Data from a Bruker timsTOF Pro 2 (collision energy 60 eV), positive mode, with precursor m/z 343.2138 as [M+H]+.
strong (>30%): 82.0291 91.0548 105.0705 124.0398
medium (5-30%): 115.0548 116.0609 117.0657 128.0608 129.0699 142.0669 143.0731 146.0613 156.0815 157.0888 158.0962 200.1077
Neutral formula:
C19H26N4O2
Molecule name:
3,5-dimethyl-N-({3-[(4-methylpiperazin-1-yl)methyl]phenyl}methyl)-1,2-oxazole-4-carboxamide
Enter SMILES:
Cc1noc(C)c1C(=O)NCc1cccc(CN2CCN(C)CC2)c1
